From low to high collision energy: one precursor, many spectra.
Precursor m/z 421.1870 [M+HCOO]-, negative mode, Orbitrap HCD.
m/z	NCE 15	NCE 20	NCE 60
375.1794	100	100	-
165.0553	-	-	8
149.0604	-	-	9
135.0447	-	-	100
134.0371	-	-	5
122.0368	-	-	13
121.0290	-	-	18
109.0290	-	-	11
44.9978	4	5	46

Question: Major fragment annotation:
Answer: 135.0447 C8H7O2-, 122.0368 C7H6O2-, 121.0290 C7H5O2-, 109.0290 C6H5O2-
Question: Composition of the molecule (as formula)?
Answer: C21H28O6
Question: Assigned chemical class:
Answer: Diarylheptanoids / Linear diarylheptanoids
Question: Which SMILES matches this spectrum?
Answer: O(C)c1cc(CCC(O)CC(O)CCc2ccc(O)c(OC)c2)ccc1O
Question: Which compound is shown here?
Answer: 1,7-bis(4-hydroxy-3-methoxyphenyl)heptane-3,5-diol
Question: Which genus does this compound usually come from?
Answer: Zingiber
